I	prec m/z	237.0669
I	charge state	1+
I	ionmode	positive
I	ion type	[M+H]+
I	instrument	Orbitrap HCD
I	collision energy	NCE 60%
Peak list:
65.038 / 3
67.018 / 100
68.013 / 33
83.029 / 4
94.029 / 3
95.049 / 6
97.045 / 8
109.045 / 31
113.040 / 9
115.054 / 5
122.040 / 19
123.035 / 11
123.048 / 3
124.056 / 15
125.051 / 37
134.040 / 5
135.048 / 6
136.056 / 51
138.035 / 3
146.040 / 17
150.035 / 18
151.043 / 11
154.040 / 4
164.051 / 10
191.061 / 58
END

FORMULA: C11H9FN2O3
NAME: 2-[1-(4-fluorophenyl)-5-oxo-2,5-dihydro-1H-pyrazol-3-yl]acetic acid
SMILES: O=C(O)Cc1cc(=O)n(-c2ccc(F)cc2)[nH]1
